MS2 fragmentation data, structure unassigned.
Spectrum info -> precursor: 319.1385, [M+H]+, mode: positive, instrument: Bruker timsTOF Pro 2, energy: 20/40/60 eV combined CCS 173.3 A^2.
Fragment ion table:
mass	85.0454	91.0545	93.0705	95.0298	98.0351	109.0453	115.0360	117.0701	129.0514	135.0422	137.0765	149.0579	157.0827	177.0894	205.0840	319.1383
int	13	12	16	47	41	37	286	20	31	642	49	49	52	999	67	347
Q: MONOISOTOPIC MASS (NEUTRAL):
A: 318.1304
Q: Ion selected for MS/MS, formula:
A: C13H18F3N4O2+
Q: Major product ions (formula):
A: 205.0840 C10H12F3O+; 177.0894 C9H12F3+; 135.0422 C6H6F3+
Q: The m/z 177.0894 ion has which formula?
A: C9H12F3+
Q: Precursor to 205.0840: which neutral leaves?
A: C3H6N4O
Q: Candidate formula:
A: C13H17F3N4O2
Q: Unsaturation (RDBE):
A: 6
Q: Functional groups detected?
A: amide; aniline nitrogen; trifluoromethyl
Q: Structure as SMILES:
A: c1(CNC(=O)C23CCC(C(F)(F)F)(CC2)CC3)nnc(N)o1
Q: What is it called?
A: N-[(5-amino-1,3,4-oxadiazol-2-yl)methyl]-4-(trifluoromethyl)bicyclo[2.2.2]octane-1-carboxamide
